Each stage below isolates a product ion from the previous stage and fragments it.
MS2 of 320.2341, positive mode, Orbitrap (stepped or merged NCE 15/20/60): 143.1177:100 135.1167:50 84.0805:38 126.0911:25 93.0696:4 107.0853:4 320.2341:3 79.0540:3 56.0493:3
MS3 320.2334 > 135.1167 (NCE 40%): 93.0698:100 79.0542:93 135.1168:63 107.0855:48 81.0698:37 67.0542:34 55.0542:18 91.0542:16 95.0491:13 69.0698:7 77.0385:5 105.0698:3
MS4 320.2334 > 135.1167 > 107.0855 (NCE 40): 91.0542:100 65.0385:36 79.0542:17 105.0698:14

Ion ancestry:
C18H30N3O2+ -(C8H15N3O2)-> C10H15+ -(C2H4)-> C8H11+
adduct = [M+H]+
formula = C18H29N3O2
class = Organoheterocyclic compounds > Piperidines > N-acylpiperidines
smiles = CC(=O)N1CCC(NC(=O)NC23CC4CC(CC(C4)C2)C3)CC1
